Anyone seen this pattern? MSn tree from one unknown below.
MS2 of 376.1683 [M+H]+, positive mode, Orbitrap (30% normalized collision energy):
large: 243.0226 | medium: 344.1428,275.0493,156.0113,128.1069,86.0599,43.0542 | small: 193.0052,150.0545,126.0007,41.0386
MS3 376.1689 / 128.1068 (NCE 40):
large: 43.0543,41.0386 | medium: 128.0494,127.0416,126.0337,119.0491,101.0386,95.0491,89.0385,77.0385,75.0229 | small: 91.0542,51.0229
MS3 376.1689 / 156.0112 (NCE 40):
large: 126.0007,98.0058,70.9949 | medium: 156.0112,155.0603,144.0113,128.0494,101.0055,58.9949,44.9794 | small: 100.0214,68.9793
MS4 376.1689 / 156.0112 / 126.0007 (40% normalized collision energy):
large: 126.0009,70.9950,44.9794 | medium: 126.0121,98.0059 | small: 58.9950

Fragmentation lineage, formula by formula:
C19H26N3O3S+, minus C12H12N2O2S gives C7H14NO+
C19H26N3O3S+, minus C13H20N2O gives C6H6NO2S+, minus CH2O gives C5H4NOS+
Which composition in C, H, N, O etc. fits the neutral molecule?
C19H25N3O3S
Predicted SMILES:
c1(C(=O)Nc2ccc(C(=O)N(CCC)CCC)cc2)scnc1COC
